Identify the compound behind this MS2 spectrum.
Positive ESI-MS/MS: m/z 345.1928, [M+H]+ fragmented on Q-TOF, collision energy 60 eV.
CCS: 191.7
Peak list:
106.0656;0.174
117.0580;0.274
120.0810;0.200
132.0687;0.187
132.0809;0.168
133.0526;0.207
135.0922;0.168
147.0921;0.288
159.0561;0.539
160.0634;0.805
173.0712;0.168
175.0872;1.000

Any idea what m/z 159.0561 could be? C9H7N2O+. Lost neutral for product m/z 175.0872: C8H14N2O2. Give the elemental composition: C18H24N4O3. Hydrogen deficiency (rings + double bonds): 9. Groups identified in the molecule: amide; methoxy; tertiary amine; aniline nitrogen; benzene ring; piperazine. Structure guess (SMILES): c1(COC)cc(C(=O)Nc2cc(C)cc(N3CCN(C)CC3)c2)no1. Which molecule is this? 5-(methoxymethyl)-N-[3-methyl-5-(4-methylpiperazin-1-yl)phenyl]-1,2-oxazole-3-carboxamide.
